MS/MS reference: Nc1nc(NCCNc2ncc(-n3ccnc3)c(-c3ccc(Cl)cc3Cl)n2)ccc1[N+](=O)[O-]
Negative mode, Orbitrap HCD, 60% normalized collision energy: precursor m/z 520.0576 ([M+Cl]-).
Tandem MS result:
STRONG: m/z 153.0418 [C5H5N4O2-] 304.0153 [C13H8Cl2N5-] 179.0574 [C7H7N4O2-]
MEDIUM: m/z 111.0201 136.0152 [C5H2N3O2-] 132.0567 [C7H6N3-] 268.0386 [C13H7ClN5-] 45.9933 [NO2-] 152.0467 [C6H6N3O2-]
WEAK: m/z 106.0411 [C5H4N3-] 241.0281 [C12H6ClN4-] 133.0520 [C6H5N4-] 217.0281 149.0468 [C6H5N4O-]
